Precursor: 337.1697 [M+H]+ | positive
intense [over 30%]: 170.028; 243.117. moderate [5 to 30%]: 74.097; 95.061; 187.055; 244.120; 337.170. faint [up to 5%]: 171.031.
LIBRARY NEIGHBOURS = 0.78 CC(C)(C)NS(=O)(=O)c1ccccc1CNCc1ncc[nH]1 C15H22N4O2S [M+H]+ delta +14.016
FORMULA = C16H24N4O2S
FRAGMENTS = 243.117 C11H19N2O2S+, 170.028 C7H8NO2S+, 95.061 C5H7N2+, 74.097 C4H12N+
GROUPS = secondary amine, sulfonamide, benzene ring, pyrazole
SMILES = O=S(=O)(NC(C)(C)C)c1ccccc1CNCc1c[nH]nc1C
INSTRUMENT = Bruker timsTOF Pro 2
COLLISION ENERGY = 20 eV
CCS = 181.3
